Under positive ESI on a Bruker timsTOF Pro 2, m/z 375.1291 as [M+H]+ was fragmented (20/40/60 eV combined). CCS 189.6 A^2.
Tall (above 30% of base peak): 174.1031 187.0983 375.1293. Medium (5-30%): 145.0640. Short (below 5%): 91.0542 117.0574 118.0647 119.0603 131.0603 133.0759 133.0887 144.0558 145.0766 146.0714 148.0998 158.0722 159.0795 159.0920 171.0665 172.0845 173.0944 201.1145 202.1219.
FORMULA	C18H19FN4O2S
SMILES	CC(c1ccc(-n2cncn2)cc1)N(C)S(=O)(=O)Cc1ccc(F)cc1
